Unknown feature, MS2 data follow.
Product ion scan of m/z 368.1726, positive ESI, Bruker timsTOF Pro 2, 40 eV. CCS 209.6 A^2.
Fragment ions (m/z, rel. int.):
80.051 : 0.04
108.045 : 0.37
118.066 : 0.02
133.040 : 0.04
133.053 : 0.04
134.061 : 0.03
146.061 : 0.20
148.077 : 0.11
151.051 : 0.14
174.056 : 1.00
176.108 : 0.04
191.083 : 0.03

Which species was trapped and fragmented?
[M+H]+
Neutral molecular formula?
C19H21N5O3
Write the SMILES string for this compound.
C(C)(C)Oc1ccc(-n2nnc(C(=O)NCc3ccc(O)nc3)c2C)cc1
